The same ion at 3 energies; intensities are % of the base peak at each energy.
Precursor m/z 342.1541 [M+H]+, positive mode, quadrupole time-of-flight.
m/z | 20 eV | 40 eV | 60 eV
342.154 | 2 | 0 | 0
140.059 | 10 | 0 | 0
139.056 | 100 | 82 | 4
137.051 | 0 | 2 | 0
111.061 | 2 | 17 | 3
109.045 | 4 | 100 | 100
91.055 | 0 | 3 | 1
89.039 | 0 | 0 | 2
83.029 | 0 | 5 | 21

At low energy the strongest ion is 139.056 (C8H8FO+), but at high energy 109.045 (C7H6F+) outgrows it.
Fragments	139.056 C8H8FO+; 111.061 C7H8F+; 109.045 C7H6F+; 83.029 C5H4F+
Formula	C17H24FNO3S
Smiles	c1c(F)ccc(OC)c1CS(=O)CC(=O)NCC1CCCCC1
